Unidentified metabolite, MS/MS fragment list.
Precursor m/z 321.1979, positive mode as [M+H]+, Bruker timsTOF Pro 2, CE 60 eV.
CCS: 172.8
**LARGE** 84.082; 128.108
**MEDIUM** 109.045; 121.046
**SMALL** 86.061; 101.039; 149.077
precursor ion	C18H26FN2O2+
formula	C18H25FN2O2
smiles	CC(C)(C(=O)NCC1(c2ccc(F)cc2)CC1)N1CCOCC1
